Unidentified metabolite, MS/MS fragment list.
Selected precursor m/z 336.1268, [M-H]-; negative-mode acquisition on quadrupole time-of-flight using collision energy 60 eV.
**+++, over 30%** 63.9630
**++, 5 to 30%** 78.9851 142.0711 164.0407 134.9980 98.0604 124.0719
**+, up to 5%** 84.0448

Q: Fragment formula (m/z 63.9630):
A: O2S-
Q: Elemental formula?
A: C17H23NO4S
Q: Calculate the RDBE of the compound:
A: 7
Q: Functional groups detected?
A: amide; sulfone; benzene ring
Q: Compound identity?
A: N-[(oxolan-2-yl)methyl]-2-(1,2,3,4-tetrahydronaphthalene-1-sulfonyl)acetamide
Q: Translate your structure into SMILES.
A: O=C(CS(=O)(=O)C1CCCc2ccccc21)NCC1CCCO1
